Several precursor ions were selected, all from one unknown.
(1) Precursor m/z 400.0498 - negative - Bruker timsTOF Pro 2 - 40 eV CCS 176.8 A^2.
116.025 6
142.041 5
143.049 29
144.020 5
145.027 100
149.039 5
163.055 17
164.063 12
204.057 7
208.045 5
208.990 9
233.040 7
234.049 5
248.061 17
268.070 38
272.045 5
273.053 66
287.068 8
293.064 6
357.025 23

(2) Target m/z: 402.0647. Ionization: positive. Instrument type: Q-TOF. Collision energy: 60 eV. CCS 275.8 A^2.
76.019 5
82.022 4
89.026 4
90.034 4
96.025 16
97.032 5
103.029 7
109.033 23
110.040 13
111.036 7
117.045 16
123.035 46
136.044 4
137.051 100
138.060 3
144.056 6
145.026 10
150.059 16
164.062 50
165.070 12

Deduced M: 401.0571 from 400.0498 as [M-H]-, 401.0574 from 402.0647 as [M+H]+.
Question: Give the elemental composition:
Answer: C15H11F4N5O2S
Question: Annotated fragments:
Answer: from the [M+H]+ precursor, 145.026 C7H4F3+, 144.056 C8H6N3+, 110.040 C6H5FN+, 90.034 C6H4N+
Question: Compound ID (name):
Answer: N-[2-fluoro-5-(5-methyl-1H-1,2,3,4-tetrazol-1-yl)phenyl]-2-(trifluoromethyl)benzene-1-sulfonamide
Question: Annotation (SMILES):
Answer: Cc1nnnn1-c1ccc(F)c(NS(=O)(=O)c2ccccc2C(F)(F)F)c1
